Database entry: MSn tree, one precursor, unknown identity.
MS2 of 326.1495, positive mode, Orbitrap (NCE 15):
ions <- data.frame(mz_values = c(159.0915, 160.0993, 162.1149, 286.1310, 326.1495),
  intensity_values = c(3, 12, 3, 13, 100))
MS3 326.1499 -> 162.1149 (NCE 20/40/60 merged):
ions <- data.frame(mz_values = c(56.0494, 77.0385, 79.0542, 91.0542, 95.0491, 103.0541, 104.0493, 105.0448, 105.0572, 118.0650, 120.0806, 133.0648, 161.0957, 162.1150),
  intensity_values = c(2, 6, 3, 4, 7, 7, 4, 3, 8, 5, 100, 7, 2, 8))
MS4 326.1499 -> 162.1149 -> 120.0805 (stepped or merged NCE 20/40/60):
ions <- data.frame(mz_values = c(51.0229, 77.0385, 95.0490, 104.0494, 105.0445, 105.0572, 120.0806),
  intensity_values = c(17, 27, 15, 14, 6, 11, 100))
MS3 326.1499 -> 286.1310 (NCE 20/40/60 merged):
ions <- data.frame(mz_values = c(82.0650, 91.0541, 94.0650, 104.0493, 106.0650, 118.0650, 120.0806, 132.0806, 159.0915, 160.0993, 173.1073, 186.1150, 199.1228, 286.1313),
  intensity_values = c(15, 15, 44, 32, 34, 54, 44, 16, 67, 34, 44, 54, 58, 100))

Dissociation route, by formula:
C18H20N3O3+ -(C8H6NO3)-> C10H14N2+ -(C2H4N)-> C8H10N+
C18H20N3O3+ -(C2H2N)-> C16H18N2O3+
Question: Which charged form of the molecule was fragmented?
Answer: [M+H]+
Question: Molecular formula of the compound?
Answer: C18H19N3O3
Question: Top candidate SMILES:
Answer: N#CCOc1coc(CN2CCN(c3ccccc3)CC2)cc1=O
